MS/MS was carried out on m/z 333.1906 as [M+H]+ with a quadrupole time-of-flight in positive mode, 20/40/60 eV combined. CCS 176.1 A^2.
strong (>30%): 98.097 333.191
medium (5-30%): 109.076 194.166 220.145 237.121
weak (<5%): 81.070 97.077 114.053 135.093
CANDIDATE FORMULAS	C12H24F4N4O2 (-0.6 ppm), C15H23F3N4O (+2.8 ppm), C9H25FN6O6 (+4.1 ppm), C14H25FN4O4 (-8.0 ppm); 28 CHNOPSFCl formulas within 10 ppm
FORMULA	C15H23F3N4O
SMILES	Cc1n[nH]c(C)c1C1CCCCCN1C(=O)NCCC(F)(F)F
